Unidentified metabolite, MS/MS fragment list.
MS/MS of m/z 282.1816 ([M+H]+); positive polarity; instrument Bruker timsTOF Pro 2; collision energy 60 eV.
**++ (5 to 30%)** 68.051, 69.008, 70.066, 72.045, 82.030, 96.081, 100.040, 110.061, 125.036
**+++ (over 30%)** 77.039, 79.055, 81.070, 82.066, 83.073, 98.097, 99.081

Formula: C14H23N3O3
Name: N-(2,3-dimethyloxolan-3-yl)-3-[3-(propan-2-yl)-1,2,4-oxadiazol-5-yl]propanamide
Smiles: CC(C)c1noc(CCC(=O)NC2(C)CCOC2C)n1
